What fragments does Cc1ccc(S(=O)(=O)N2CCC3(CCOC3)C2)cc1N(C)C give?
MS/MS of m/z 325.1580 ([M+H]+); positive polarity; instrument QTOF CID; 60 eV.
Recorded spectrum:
m/z 106.0660 | 100% C7H8N+ / 120.0817 | 89% C8H10N+ / 135.1052 | 36% C9H13N+ / 91.0549 | 21% C7H7+ / 77.0390 | 16% C6H5+ / 93.0706 | 12% C7H9+ / 118.0660 | 8% C8H8N+ / 104.0622 | 8% C8H8+ / 79.0545 | 7% C6H7+ / 80.0498 | 6% C5H6N+ / 134.0973 | 6% C9H12N+ / 119.0738 | 6% C8H9N+ / 103.0550 | 5% C8H7+ / 126.0926 | 4% C7H12NO+ / 97.0655 | 4% C6H9O+ / 94.0655 | 3% C6H8N+ / 108.0816 | 3% C7H10N+ / 96.0816 | 2% C6H10N+ / 92.0497 | 2% C6H6N+ / 105.0583 | 2%
Collision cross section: 177.0
